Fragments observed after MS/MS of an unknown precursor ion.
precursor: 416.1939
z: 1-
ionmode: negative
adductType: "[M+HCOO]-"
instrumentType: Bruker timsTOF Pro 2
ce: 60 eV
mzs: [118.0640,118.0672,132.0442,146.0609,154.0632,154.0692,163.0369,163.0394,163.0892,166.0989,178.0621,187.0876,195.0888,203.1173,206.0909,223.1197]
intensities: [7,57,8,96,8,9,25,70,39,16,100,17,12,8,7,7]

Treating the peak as [M+HCOO]- leaves a neutral of 416.1939 - 44.9982 = 371.1957 Da.
51 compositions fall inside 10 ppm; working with C19H25N5O3 (-0.1 ppm; RDBE 10).
Given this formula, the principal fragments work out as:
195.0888 C8H11N4O2-, loss of C12H15NO3
187.0876 C11H11N2O-, loss of C9H15N3O4
178.0621 C8H8N3O2-, loss of C12H18N2O3
166.0989 C8H12N3O-, loss of C12H14N2O4
163.0892 C9H11N2O-, loss of C11H15N3O4
146.0609 C9H8NO-, loss of C11H18N4O4
118.0672 C8H8N-, loss of C12H18N4O5
Bond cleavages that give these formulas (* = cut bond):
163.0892 *NC(=O)CCc1cncc(C)c1
146.0609 *C(=O)CCc1cncc(C)c1
118.0672 *CCc1cncc(C)c1
With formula C19H25N5O3, the structure that explains the spectrum is C1CN(c2cc(=O)n(C)c(=O)n2C)CC1NC(=O)CCc1cncc(C)c1.
Other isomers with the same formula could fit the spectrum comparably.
